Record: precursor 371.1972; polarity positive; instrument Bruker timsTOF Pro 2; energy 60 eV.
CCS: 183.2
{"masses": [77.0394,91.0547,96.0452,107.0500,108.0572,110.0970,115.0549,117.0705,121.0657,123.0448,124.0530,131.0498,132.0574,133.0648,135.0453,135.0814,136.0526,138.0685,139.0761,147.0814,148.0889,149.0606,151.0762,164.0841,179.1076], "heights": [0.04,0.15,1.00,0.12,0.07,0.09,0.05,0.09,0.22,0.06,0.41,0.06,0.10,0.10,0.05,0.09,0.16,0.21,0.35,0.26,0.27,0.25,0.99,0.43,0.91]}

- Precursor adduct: [M+H]+
- Exact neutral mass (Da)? 370.1893
- Formula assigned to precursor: C21H27N2O4+
- Which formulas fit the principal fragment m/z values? 179.1076 C11H15O2+, 164.0841 C10H12O2+, 148.0889 C10H12O+, 147.0814 C10H11O+, 139.0761 C8H11O2+, 124.0530 C7H8O2+, 121.0657 C8H9O+, 96.0452 C5H6NO+
- The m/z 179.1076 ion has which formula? C11H15O2+
- Single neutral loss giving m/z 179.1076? C10H12N2O2
- Molecular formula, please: C21H26N2O4
- Degrees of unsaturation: 10
- What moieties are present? amide, methoxy, benzene ring, pyridine, pyrrolidine
- Assigned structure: c1ccncc1OC1CCN(C(=O)C(C)(C)c2ccc(OC)c(OC)c2)C1
- So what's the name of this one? 2-(3,4-dimethoxyphenyl)-2-methyl-1-[3-(pyridin-3-yloxy)pyrrolidin-1-yl]propan-1-one
